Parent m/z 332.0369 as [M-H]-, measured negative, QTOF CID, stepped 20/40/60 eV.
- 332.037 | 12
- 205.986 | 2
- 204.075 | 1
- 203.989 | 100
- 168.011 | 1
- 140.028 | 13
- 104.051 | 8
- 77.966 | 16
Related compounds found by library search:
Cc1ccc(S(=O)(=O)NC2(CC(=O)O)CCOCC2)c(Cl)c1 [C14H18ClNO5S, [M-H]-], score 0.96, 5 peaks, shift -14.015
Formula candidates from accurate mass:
C13H16ClNO5S (+1.2 ppm), C11H12FN3O6S (+3.3 ppm), C16H8N5O2P (+7.9 ppm), C14H14F3NOS2 (-8.1 ppm); 92 CHNOPSFCl formulas within 10 ppm
Deduce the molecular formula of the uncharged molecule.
C13H16ClNO5S
Formula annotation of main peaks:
203.989 C7H7ClNO2S-, 77.966 NO2S-
Functional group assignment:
carboxylic acid, sulfonamide, benzene ring, aryl chloride
Structure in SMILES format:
Cc1ccc(Cl)c(S(=O)(=O)NC2(CC(=O)O)CCOC2)c1
